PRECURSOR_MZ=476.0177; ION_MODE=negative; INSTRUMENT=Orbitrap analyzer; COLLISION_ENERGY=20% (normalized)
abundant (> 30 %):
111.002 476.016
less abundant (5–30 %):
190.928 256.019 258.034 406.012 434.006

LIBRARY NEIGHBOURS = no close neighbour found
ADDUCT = [M-H]-
CANDIDATE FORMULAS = C15H13F6N3O4S2 (-0.4 ppm), C18H21ClNO6PS2 (+2.8 ppm), C22H15F3NO2PS2 (+3.3 ppm); 213 CHNOPSFCl formulas within 5 ppm
FORMULA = C15H13F6N3O4S2
PRECURSOR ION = C15H12F6N3O4S2-
FRAGMENTS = 434.006 C13H10F6N3O3S2-; 406.012 C12H10F6N3O2S2-
SMILES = CC(=O)Nc1nc(C)c(S(=O)(=O)Nc2ccc(C(O)(C(F)(F)F)C(F)(F)F)cc2)s1
